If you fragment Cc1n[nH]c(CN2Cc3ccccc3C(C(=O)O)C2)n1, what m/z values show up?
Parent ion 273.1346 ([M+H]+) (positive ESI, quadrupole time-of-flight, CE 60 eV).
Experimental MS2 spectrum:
77.0389:116 103.0547:425 105.0701:73 115.0554:210 117.0578:98 117.0705:90 130.0658:999 132.0814:171
